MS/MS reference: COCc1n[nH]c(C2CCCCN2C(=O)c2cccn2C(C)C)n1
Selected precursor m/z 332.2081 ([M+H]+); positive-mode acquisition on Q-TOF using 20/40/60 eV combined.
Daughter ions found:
94.029:50 136.077:100 163.088:3 191.094:8 223.120:24 332.209:10
